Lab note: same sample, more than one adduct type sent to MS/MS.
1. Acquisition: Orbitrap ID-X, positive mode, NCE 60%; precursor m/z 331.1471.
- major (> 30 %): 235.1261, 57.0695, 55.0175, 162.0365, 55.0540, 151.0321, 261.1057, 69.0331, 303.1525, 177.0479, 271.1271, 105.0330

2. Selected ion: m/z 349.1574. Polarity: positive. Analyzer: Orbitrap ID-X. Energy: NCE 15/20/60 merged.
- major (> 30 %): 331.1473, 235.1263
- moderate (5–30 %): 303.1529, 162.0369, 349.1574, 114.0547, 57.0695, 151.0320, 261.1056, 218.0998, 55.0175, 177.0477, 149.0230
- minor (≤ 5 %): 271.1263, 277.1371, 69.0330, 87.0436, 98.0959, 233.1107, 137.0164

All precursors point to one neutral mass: 348.1504 from 331.1471 as [M+H-H2O]+; 348.1501 from 349.1574 as [M+H]+.
Q: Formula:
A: C18H24N2O3S
Q: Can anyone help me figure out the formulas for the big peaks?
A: from the [M+H-H2O]+ precursor, 235.1261 C13H19N2S+; 162.0365 C9H8NS+; 57.0695 C4H9+; 55.0540 C4H7+; 55.0175 C3H3O+
Q: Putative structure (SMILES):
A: CC(C)(C)C1CCc2c(sc(NC(=O)CCCC(=O)O)c2C#N)C1
